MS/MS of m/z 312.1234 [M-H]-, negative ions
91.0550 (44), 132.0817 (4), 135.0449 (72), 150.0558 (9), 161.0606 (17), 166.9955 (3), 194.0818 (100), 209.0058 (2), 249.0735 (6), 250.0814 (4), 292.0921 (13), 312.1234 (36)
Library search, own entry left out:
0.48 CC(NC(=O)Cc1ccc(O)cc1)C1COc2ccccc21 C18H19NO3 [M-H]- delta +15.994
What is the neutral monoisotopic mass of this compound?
313.1314
Candidate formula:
C18H19NO4
For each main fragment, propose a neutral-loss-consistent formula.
194.0818 C10H12NO3-; 135.0449 C8H7O2-; 91.0550 C7H7-
Interpret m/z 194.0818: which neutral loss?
C8H6O
functional_groups:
carboxylic acid; amide; benzene ring
Which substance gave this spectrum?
CPA inhibitor
Assigned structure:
O=C(O)C(Cc1ccccc1)CN(O)C(=O)Cc1ccccc1
Which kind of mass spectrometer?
Orbitrap ID-X
Energy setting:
NCE 15
